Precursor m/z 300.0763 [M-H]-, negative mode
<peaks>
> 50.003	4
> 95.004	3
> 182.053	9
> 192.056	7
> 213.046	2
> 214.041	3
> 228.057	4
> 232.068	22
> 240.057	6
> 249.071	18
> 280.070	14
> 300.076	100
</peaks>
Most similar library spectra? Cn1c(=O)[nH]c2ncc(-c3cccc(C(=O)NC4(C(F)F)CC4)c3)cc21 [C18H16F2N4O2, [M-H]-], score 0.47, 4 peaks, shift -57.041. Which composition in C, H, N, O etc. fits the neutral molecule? C13H11F4N3O. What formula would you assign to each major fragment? 280.070 C13H9F3N3O-, 249.071 C12H9F2N3O-, 232.068 C12H8F2N3-. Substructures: aniline nitrogen, benzene ring, pyrimidine. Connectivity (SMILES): n1c(Nc2ccc(OC(F)F)cc2)cc(C(F)F)nc1C. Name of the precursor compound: N-[4-(difluoromethoxy)phenyl]-6-(difluoromethyl)-2-methylpyrimidin-4-amine. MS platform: Orbitrap ID-X. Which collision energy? NCE 20/45/60 merged.
